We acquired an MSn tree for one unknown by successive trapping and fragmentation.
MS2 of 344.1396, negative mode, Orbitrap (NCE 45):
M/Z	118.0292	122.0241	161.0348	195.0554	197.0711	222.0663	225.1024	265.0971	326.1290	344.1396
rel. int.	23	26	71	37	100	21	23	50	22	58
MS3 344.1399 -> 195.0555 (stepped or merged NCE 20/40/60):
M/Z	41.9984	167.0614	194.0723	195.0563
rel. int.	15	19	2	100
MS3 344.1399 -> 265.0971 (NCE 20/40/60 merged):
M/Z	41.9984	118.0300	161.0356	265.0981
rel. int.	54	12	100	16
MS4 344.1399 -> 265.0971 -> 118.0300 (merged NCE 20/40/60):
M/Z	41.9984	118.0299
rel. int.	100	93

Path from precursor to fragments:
C21H18N3O2- -(C9H11NO)-> C12H7N2O-
C21H18N3O2- -(C5H5N)-> C16H13N2O2- -(C9H9NO)-> C7H4NO-
Adduct: [M-H]-
Formula: C21H19N3O2
Smiles: CC(NC(=O)c1ccccc1NC(=O)c1cccnc1)c1ccccc1
